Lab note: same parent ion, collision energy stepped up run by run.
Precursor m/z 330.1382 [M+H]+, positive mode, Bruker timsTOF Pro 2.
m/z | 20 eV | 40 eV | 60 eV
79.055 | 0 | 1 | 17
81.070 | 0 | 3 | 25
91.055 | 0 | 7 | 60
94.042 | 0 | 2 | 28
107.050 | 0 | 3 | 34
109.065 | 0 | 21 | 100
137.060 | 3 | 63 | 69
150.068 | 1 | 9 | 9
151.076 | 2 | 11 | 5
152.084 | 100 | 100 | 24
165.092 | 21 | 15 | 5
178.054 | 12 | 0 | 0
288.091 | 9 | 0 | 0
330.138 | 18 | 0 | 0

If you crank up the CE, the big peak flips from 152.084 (C9H12O2+) to 109.065 (C7H9O+).
1. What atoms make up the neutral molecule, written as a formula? C15H23NO5S
2. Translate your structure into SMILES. c1c(C)c(S(=O)(=O)CC(=O)N(C)C(C)C)cc(OC)c1OC
3. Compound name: 2-(4,5-dimethoxy-2-methylbenzenesulfonyl)-N-methyl-N-(propan-2-yl)acetamide
